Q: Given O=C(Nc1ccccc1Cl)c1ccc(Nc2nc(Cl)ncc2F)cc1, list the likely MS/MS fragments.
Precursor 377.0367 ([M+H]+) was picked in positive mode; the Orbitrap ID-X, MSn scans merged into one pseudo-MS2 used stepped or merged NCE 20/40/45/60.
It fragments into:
(72.984 2)
(77.038 6)
(90.034 3)
(95.049 3)
(99.000 4)
(107.029 3)
(126.010 6)
(134.040 12)
(160.043 7)
(161.051 4)
(167.048 6)
(168.056 8)
(186.046 8)
(187.054 24)
(188.062 10)
(214.041 2)
(222.023 47)
(224.039 23)
(250.018 100)
(377.036 18)
